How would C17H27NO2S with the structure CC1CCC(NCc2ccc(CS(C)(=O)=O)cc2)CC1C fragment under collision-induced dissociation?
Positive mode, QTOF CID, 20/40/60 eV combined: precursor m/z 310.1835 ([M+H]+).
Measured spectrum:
```text
69.0701 / 6% C5H9+
77.0388 / 3% C6H5+
78.0465 / 11% C6H6+
91.0546 / 10% C7H7+
93.0702 / 3% C7H9+
103.0545 / 14% C8H7+
104.0623 / 100% C8H8+
111.1170 / 6% C8H15+
119.0495 / 11%
120.0810 / 20% C8H10N+
183.0480 / 62% C9H11O2S+
185.0448 / 3%
200.0745 / 14% C9H14NO2S+
310.1841 / 41% C17H28NO2S+
```
Ion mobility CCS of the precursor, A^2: 180.6
